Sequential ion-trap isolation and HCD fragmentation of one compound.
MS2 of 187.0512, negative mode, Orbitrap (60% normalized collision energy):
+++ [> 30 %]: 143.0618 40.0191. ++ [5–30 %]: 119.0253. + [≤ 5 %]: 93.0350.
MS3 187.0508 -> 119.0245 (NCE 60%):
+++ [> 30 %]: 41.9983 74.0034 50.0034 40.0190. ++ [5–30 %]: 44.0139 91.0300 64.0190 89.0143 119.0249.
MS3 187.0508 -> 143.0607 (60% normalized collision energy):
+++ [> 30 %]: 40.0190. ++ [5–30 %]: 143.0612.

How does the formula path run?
C10H7N2O2- -(CO2)-> C9H7N2-
{"adduct": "[M-H]-", "formula": "C10H8N2O2", "smiles": "O=C(O)c1cnc(-c2ccccc2)[nH]1"}
